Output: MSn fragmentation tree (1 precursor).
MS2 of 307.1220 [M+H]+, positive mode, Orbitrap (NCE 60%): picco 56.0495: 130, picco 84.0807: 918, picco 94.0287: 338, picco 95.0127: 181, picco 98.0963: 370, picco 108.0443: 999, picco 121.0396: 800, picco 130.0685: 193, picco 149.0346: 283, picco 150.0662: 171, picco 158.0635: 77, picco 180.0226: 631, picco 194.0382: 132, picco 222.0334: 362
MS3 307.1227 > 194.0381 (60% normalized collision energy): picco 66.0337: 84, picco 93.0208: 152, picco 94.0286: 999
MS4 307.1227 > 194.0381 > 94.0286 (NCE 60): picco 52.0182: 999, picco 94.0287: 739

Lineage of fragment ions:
C14H19N4O2S+ -(C6H11NO)-> C8H8N3OS+
formula: C14H18N4O2S
smiles: Cn1c(SCC(=O)N2CCCCC2)nnc1-c1ccco1
